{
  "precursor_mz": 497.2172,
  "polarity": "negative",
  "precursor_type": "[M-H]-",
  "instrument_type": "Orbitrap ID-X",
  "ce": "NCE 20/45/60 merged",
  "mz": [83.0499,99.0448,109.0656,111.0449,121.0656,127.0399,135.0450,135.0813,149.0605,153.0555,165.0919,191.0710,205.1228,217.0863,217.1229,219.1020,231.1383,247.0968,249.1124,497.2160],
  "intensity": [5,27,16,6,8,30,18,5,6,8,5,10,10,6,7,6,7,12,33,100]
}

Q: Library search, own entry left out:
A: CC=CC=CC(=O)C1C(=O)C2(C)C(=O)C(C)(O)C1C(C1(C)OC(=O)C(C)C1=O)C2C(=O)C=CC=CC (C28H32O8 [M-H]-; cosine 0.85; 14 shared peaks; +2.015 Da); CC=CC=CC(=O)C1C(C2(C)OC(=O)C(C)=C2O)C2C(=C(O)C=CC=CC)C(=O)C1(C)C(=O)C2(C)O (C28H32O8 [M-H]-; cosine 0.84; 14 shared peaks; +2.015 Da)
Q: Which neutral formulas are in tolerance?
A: C23H39N4O2PS2 (-1.5 ppm), C28H34O8 (-1.8 ppm), C27H35ClN4OS (+4.9 ppm); 132 CHNOPSFCl formulas within 5 ppm
Q: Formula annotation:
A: C28H34O8
Q: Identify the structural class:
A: Organoheterocyclic compounds > Dihydrofurans
Q: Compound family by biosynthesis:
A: Polyketides > Aromatic polyketides
Q: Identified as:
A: Dihydrotrichotetronine
Q: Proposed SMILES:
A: CC=CC=CC(O)=C1C(=O)C2(C)C(=O)C(C)(O)C1C(C1(C)OC(=O)C(C)=C1O)C2C(=O)CCC=CC
Q: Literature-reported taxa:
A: Trichoderma citrinoviride
